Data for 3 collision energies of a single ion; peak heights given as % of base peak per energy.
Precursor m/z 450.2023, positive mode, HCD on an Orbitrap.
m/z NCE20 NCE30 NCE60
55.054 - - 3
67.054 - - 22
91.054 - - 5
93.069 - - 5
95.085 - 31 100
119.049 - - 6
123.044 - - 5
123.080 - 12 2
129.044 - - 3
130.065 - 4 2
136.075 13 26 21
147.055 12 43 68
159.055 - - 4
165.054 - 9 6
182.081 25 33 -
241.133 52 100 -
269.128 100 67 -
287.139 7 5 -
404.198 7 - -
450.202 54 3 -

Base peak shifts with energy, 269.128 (C16H17N2O2+) first, then 95.085 (C7H11+) at the top of the ramp.
Adduct	[M+H]+
Fragments	269.128 C16H17N2O2+, 241.133 C15H17N2O+, 182.081 C9H12NO3+, 147.055 C8H7N2O+, 136.075 C8H10NO+, 123.080 C8H11O+, 95.085 C7H11+, 67.054 C5H7+
Formula	C25H27N3O5
Smiles	O=C(NC(Cc1ccc(O)cc1)C(=O)O)C1CCC(Cn2cnc3ccccc3c2=O)CC1
